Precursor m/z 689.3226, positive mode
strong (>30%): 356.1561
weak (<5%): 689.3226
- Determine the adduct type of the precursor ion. [2M+Na]+
- What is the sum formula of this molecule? C15H22F3N3O2
- MS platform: Bruker timsTOF Pro 2
- Collision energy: 20 eV
- CCS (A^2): 257.6
